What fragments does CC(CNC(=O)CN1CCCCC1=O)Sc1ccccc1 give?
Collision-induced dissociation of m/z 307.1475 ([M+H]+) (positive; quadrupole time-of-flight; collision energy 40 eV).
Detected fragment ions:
112.0761 ... 100 <C6H10NO+>
84.0807 ... 74 <C5H10N+>
140.0719 ... 21 <C7H10NO2+>
123.0258 ... 6 <C7H7S+>
CCS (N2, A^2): 171.4
